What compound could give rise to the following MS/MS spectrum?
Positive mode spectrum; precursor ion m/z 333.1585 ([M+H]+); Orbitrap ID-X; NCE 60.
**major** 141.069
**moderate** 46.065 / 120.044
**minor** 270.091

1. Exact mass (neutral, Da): 332.1525
2. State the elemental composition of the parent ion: C21H21N2O2+
3. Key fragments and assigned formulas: 270.091 C19H12NO+; 141.069 C11H9+; 120.044 C7H6NO+; 46.065 C2H8N+
4. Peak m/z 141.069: C11H9+
5. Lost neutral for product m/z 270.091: C2H9NO
6. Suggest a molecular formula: C21H20N2O2
7. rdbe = 13
8. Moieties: amide; benzene ring
9. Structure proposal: CN(C)C(=O)c1ccccc1NC(=O)Cc1cccc2ccccc12
10. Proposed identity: N,N-dimethyl-2-[(1-naphthylacetyl)amino]benzamide
